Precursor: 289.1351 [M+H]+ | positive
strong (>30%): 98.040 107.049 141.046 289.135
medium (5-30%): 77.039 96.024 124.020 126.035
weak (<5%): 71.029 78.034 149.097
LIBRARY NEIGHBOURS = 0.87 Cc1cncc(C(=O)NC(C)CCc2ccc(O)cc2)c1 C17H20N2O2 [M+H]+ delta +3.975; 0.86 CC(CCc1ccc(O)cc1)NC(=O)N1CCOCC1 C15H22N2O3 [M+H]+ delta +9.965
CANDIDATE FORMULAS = C9H17FN8S (-0.9 ppm), C16H17FN2O2 (+1.4 ppm), C10H23Cl2FN4 (-1.9 ppm), C16H20N2OS (-6.3 ppm), C9H22FN2O5P (+9.7 ppm); 27 CHNOPSFCl formulas within 10 ppm
FORMULA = C16H17FN2O2
FRAGMENTS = 141.046 C6H6FN2O+; 124.020 C6H3FNO+; 107.049 C7H7O+; 98.040 C5H5FN+; 96.024 C5H3FN+
DIAGNOSTIC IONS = 107.049 = hydroxybenzyl; 77.039 = phenyl
SMILES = CC(CCc1ccc(O)cc1)NC(=O)c1cncc(F)c1
INSTRUMENT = Bruker timsTOF Pro 2
COLLISION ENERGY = stepped 20/40/60 eV
CCS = 163.4
